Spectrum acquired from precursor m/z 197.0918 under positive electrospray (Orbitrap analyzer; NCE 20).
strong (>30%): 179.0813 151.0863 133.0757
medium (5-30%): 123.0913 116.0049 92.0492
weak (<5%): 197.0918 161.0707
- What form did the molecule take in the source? [M+H]+
- Mass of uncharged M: 196.0848
- Formula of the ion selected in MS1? C9H13N2O3+
- Main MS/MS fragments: 179.0813 C9H11N2O2+, 151.0863 C8H11N2O+, 133.0757 C8H9N2+, 123.0913 C7H11N2+, 92.0492 C6H6N+
- The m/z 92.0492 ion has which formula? C6H6N+
- Neutral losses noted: H2O (water) to 179.0813, CH2O2 (formic acid (or H2O + CO)) to 151.0863
- Neutral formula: C9H12N2O3
- Rings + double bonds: 5
- Which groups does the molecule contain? carboxylic acid; pyrazole
- Structural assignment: Cn1cc(C(=O)O)c(C2CCOC2)n1
